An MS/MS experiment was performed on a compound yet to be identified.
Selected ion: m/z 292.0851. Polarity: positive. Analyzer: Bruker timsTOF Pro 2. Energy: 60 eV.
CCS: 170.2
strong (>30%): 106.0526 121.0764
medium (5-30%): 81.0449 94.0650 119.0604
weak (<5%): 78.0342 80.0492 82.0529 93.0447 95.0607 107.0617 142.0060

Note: [M+H]+ assumed; M = 292.0851 - 1.0073 = 291.0778 Da.
Accurate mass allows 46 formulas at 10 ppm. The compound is C14H14ClN3O2 (+1.3 ppm, 9 rings plus double bonds).
Working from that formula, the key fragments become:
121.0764 C7H9N2+, loss of C7H6ClNO2
119.0604 C7H7N2+, loss of C7H8ClNO2
106.0526 C6H6N2+, loss of C8H9ClNO2
94.0650 C6H8N+, loss of C8H7ClN2O2
81.0449 C4H5N2+, loss of C10H10ClNO2
Pieces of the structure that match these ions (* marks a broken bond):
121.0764 *C1CCn2ccnc2C1
119.0604 *C1CCn2ccnc2C1
106.0526 *CCn1ccnc1C*
Candidate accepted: O=C(Nc1ccc(O)c(Cl)c1)C1CCn2ccnc2C1, C14H14ClN3O2.
